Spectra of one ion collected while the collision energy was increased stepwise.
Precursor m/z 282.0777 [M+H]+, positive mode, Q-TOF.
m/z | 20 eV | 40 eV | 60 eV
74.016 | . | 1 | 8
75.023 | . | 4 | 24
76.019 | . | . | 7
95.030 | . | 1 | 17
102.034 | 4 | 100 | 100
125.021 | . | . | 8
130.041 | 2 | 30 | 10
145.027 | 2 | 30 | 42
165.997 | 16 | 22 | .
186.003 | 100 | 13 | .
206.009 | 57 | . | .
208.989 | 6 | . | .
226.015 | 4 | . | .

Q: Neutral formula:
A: C11H14F3NO2S
Q: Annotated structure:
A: O=S(=O)(NCC(C)C)c1ccccc1C(F)(F)F
Q: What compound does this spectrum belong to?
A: N-(2-methylpropyl)-2-(trifluoromethyl)benzene-1-sulfonamide
